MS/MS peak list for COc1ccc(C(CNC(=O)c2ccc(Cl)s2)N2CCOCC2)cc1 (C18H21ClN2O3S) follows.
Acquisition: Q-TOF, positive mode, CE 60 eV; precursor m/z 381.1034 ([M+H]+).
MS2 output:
BEGIN PEAKS
- 72.984; 9
- 116.956; 9
- 135.044; 3
- 144.952; 100
END PEAKS
CCS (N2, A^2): 190.6
